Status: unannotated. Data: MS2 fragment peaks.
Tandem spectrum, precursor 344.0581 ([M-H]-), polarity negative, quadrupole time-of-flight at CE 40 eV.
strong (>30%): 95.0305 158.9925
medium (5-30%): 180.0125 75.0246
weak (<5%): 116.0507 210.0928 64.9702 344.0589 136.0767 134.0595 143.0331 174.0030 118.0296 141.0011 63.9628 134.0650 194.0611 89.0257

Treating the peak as [M-H]- leaves a neutral of 344.0581 + 1.0073 = 345.0654 Da.
Of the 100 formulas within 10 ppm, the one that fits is C15H14F3NO3S (+2.1 ppm, RDBE 8).
Identify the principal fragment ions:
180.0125 C8H6NO2S-, loss of C7H7F3O
158.9925 C6H4FO2S-, loss of C9H9F2NO
116.0507 C8H6N-, loss of C7H7F3O3S
95.0305 C6H4F-, loss of C9H9F2NO3S
64.9702 HO2S-, loss of C15H12F3NO
Interpreted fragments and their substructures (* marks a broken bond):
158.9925 *S(=O)(=O)c1ccccc1F
116.0507 *NC(C)c1cccc(*)c1
95.0305 *c1ccccc1F
Assigned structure CC(NS(=O)(=O)c1ccccc1F)c1cccc(OC(F)F)c1; molecular formula C15H14F3NO3S.
